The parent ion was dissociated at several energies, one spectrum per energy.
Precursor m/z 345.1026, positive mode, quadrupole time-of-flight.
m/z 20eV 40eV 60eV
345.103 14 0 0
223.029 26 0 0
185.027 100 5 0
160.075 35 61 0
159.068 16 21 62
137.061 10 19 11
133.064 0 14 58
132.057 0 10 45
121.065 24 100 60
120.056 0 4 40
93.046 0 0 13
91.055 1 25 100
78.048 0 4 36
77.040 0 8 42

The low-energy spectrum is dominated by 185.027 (C8H9O3S+), the high-energy spectrum by 91.055 (C7H7+).
Q: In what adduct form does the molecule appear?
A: [M+H]+
Q: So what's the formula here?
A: C16H16N4O3S
Q: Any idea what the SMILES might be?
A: COc1ccc(S(=O)(=O)Nc2cccnc2-n2cccn2)c(C)c1
